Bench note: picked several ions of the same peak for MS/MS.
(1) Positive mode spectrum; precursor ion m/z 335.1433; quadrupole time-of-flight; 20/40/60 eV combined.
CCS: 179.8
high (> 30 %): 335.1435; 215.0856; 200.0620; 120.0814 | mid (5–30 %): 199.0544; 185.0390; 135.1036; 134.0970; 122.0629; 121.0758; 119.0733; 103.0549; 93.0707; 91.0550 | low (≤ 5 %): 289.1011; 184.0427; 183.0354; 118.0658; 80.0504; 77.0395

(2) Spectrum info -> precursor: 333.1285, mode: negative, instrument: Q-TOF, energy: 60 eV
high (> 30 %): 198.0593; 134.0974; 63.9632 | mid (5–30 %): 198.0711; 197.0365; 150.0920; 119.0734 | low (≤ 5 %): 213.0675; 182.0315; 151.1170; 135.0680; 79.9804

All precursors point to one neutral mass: 334.1360 from 335.1433 as [M+H]+; 334.1358 from 333.1285 as [M-H]-.
Composition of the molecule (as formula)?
C17H22N2O3S
Annotate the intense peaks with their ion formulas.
from the [M+H]+ precursor, 134.0970 C9H12N+, 120.0814 C8H10N+, 119.0733 C8H9N+, 103.0549 C8H7+, 91.0550 C7H7+
Annotated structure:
Cc1ccc(S(=O)(=O)NC(CO)c2ccccc2)cc1N(C)C
